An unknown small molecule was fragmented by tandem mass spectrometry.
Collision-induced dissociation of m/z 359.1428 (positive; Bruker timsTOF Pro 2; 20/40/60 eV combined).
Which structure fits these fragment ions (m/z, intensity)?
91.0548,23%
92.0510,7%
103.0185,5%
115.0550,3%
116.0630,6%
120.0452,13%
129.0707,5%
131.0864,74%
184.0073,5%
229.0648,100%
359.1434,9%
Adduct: [M+H]+
Diagnostic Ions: 91.0548 = benzyl/tropylium
Formula: C19H22N2O3S
Rdbe: 10
Groups: amide; sulfonamide; benzene ring
Smiles: CN(C)S(=O)(=O)c1cccc(C(=O)NC2(C)Cc3ccccc3C2)c1
